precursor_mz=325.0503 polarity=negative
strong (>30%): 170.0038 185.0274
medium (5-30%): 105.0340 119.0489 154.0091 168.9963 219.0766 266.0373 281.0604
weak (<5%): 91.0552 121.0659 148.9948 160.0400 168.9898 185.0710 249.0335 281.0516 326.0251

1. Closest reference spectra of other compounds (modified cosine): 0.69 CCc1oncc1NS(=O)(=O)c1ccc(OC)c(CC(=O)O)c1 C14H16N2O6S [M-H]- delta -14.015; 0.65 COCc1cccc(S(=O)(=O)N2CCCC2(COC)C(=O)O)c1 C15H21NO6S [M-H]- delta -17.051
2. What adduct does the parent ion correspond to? [M-H]-
3. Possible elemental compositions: C11H8F2N6O4 (+0.2 ppm), C13H14N2O6S (+1.0 ppm), C10H15FN2O7S (-2.5 ppm); 103 CHNOPSFCl formulas within 10 ppm
4. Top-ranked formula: C13H14N2O6S
5. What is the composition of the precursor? C13H13N2O6S-
6. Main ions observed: 281.0604 C12H13N2O4S-, 266.0373 C11H10N2O4S-, 185.0274 C8H9O3S-, 170.0038 C7H6O3S-, 154.0091 C7H6O2S-
7. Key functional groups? carboxylic acid, methoxy, sulfonamide, benzene ring
8. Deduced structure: COc1ccc(CC(=O)O)cc1S(=O)(=O)Nc1cnoc1C
9. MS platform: Bruker timsTOF Pro 2
10. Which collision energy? stepped 20/40/60 eV
11. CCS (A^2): 181.4
